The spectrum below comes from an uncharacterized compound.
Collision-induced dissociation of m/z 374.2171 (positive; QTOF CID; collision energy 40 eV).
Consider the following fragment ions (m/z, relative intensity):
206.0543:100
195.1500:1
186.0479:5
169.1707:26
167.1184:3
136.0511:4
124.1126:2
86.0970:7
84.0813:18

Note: [M+H]+ assumed; M = 374.2171 - 1.0073 = 373.2098 Da.
Elemental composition C17H26F3N5O (+2.4 ppm, RDBE 6), picked from 43 formulas within 10 ppm.
Annotated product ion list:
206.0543 C7H7F3N3O+, loss of C10H20N2
186.0479 C7H6F2N3O+, loss of C10H21FN2
169.1707 C10H21N2+, loss of C7H6F3N3O
86.0970 C5H12N+, loss of C12H15F3N4O
84.0813 C5H10N+, loss of C12H17F3N4O; tetrahydropyridinium (piperidine type)
Bond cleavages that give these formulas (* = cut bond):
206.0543 *C(=O)Nc1cc(C)n(CC(F)(F)F)n1
169.1707 *N1CCC(N2CCCCC2)CC1
86.0970 *N1CCCCC1
84.0813 *N1CCCCC1
Conclusion: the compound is C(n1nc(NC(=O)N2CCC(N3CCCCC3)CC2)cc1C)C(F)(F)F, formula C17H26F3N5O.
